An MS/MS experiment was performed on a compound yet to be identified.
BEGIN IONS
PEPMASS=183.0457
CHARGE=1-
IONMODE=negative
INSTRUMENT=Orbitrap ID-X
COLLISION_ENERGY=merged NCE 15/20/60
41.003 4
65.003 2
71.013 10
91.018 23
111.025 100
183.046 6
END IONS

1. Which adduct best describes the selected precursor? [M-H]-
2. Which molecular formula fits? C9H9FO3
3. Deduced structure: CC(Oc1cccc(F)c1)C(=O)O
4. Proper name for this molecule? 2-(3-fluorophenoxy)propanoic acid
